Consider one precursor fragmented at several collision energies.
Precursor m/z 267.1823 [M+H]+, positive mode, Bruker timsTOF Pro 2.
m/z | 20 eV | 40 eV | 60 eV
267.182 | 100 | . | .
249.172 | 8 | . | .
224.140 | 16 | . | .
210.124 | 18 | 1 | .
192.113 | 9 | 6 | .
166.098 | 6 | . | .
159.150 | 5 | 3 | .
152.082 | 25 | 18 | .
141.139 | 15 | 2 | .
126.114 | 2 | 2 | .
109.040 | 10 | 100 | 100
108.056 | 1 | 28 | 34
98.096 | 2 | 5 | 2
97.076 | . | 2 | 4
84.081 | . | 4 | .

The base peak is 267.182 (C13H23N4O2+) when the collision energy is low and 109.040 (C5H5N2O+) when it is high.
Q: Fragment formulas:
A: 224.140 C11H18N3O2+; 210.124 C10H16N3O2+; 152.082 C7H10N3O+; 141.139 C8H17N2+; 109.040 C5H5N2O+; 108.056 C5H6N3+
Q: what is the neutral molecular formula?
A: C13H22N4O2
Q: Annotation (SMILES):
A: Cc1cc(C(=O)N2CCN(CC(C)O)CC2C)[nH]n1
